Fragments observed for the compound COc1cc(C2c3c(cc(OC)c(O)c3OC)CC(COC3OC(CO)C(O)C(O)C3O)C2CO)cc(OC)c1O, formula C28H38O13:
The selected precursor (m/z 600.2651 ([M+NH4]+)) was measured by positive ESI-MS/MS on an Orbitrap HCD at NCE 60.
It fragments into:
- +++, 30-100%: 159.081 [C11H11O+] / 187.076 [C12H11O2+] / 249.113 [C14H17O4+]
- ++, 5-30%: 129.070 / 131.086 / 141.070 / 144.057 [C10H8O+] / 157.065 [C11H9O+] / 161.096 / 171.081 / 189.091 [C12H13O2+] / 199.076 [C13H11O2+] / 204.079 [C12H12O3+] / 216.079 / 219.102 [C13H15O3+] / 231.102 [C14H15O3+]
